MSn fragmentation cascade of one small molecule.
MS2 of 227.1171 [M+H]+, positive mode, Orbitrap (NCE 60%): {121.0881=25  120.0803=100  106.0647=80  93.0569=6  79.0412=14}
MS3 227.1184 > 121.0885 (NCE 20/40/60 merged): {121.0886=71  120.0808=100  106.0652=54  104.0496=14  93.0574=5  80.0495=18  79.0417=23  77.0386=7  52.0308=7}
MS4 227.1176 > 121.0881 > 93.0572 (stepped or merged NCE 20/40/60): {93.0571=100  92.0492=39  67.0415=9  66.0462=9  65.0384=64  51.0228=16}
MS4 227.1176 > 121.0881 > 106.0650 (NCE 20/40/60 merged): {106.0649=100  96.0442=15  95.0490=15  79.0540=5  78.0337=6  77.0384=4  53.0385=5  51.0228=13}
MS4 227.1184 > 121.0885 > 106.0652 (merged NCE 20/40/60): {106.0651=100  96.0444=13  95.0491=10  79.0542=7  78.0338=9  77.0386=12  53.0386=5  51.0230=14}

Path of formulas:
C14H15N2O+ -(C6H4NO)-> C8H11N+ -(C2H4)-> C6H7N+
C14H15N2O+ -(C6H4NO)-> C8H11N+ -(CH3)-> C7H8N+
C14H15N2O+ -(C6H4NO)-> C8H11N+ -(CH3)-> C7H8N+
Write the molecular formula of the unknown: C14H14N2O. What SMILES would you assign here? c1ccncc1C(=O)C(C)(C)c1cccnc1. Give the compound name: metyrapone.
